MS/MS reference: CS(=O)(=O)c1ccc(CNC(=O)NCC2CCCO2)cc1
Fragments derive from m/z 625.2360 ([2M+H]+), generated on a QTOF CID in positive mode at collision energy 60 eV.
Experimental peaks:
strong (>30%): 85.066 [C5H9O+] 102.092 [C5H12NO+]
medium (5-30%): 67.055 [C5H7+] 107.051
weak (<5%): 65.038 [C5H5+] 84.082 [C5H10N+] 107.046
Ion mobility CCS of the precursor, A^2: 236.7
